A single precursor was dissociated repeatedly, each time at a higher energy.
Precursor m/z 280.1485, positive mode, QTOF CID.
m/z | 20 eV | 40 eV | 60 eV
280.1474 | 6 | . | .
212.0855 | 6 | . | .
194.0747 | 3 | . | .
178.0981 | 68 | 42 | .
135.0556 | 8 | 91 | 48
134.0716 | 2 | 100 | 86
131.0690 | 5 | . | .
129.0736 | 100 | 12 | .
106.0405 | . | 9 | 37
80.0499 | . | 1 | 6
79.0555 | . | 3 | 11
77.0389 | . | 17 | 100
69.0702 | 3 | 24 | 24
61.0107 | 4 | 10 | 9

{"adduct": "[M+H]+", "fragments": "178.0981 C9H12N3O+, 135.0556 C7H7N2O+, 134.0716 C7H8N3+, 129.0736 C7H13S+, 106.0405 C5H4N3+, 69.0702 C5H9+, 61.0107 C2H5S+", "formula": "C14H21N3OS", "smiles": "O=C(NCCSC1CCCC1)c1cc(C2CC2)[nH]n1"}
